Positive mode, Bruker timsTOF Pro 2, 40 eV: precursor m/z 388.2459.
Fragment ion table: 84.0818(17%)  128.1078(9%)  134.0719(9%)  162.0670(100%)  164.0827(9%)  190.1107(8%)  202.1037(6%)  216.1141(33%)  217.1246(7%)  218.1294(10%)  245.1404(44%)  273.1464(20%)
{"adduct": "[M+H]+", "fragments": "273.1464 C13H17N6O+, 245.1404 C13H17N4O+, 164.0827 C8H10N3O+, 162.0670 C8H8N3O+, 84.0818 C5H10N+", "formula": "C19H29N7O2", "rdbe": "9", "groups": "amide, tertiary amine, morpholine, pyrrolidine, pyrazole", "smiles": "Cc1c(C(=O)N2CCCC2CN2CC(C)OC(C)C2)nnn1-c1cnn(C)c1"}
